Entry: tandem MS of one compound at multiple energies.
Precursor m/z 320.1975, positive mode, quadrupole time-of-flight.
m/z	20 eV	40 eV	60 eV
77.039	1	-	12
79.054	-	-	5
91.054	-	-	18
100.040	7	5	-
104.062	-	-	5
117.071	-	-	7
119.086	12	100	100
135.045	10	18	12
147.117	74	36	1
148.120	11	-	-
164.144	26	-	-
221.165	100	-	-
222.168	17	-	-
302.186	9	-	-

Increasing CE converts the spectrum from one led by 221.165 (C13H21N2O+) to one led by 119.086 (C9H11+).
Adduct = [M+H]+
Fragments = 221.165 C13H21N2O+, 164.144 C11H18N+, 147.117 C11H15+, 119.086 C9H11+, 91.054 C7H7+, 77.039 C6H5+
Formula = C17H25N3O3
Smiles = CC(=O)NCC(=O)NCC(=O)NC(C)Cc1ccc(C)cc1C
